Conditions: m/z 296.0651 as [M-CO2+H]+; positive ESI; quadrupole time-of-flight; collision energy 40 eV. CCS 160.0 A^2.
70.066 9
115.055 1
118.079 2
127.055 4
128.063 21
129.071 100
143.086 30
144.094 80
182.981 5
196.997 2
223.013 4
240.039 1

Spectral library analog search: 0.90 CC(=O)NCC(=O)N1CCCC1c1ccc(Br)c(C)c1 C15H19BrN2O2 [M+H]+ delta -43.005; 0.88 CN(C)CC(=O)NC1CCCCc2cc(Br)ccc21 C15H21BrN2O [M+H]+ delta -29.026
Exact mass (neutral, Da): 339.0470
Write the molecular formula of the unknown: C15H18BrNO3
Which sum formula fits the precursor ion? C14H19BrNO+
Write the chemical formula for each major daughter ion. 144.094 C11H12+, 143.086 C11H11+, 129.071 C10H9+, 128.063 C10H8+, 70.066 C4H8N+
Characteristic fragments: 70.066 = pyrrolinium (proline/pyrrolidine immonium)
Assigned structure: Cc1cc(Br)ccc1C1CCCN1C(=O)C(C)C(=O)O
